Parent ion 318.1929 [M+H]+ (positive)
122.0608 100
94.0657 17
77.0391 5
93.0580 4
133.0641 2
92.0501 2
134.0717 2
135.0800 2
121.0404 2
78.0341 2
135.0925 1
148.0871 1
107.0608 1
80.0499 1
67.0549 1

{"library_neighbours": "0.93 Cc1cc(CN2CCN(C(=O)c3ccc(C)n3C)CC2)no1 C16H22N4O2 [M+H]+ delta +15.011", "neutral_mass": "317.1852", "formula": "C16H23N5O2", "precursor_ion": "C16H24N5O2+", "rdbe": "8", "smiles": "COCc1n[nH]c(C2CCCCN2C(=O)c2ccc(C)n2C)n1", "name": "1-(1,5-dimethyl-1H-pyrrole-2-carbonyl)-2-[3-(methoxymethyl)-1H-1,2,4-triazol-5-yl]piperidine", "instrument": "Bruker timsTOF Pro 2", "collision_energy": "60 eV", "ccs": "175.6"}
